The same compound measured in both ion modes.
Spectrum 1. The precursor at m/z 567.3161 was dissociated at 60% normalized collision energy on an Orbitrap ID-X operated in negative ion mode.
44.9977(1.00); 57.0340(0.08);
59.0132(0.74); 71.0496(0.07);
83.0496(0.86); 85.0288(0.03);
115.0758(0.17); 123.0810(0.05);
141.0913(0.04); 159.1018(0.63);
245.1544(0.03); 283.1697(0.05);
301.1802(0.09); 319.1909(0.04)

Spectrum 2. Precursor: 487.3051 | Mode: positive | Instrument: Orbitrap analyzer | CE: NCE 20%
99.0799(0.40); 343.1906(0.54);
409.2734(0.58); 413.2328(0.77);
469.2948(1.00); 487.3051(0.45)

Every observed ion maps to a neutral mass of 522.3179 from 567.3161 as [M+HCOO]-; 522.3190 from 487.3051 as [M+H-2H2O]+.
{"formula": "C29H46O8", "fragments": "from the [M+HCOO]- precursor, 159.1018 C8H15O3-, 115.0758 C6H11O2-, 83.0496 C5H7O-, 59.0132 C2H3O2-, 44.9977 CHO2-", "class": "Steroids and steroid derivatives", "np_class": "Terpenoids / Steroids / Ecdysteroids", "name": "2-O-Acetyl-20-hydroxyecdysone", "smiles": "CC(C)(O)CCC(O)C(C)(O)C1CCC2(O)C3=CC(=O)C4CC(O)C(OC(C)=O)CC4(C)C3CCC12C"}
